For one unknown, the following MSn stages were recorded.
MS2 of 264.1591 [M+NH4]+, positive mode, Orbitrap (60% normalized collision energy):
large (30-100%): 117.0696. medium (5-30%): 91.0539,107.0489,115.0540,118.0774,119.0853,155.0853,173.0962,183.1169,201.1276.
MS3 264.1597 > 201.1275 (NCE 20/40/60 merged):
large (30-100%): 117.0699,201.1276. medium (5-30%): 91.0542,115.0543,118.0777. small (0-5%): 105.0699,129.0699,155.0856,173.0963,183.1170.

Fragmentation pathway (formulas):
C15H22NO3+ -(CH5NO2)-> C14H17O+
{"formula": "C15H18O3", "smiles": "CC(C(=O)O)c1ccc(CC2CCCC2=O)cc1", "name": "Loxoprofen"}
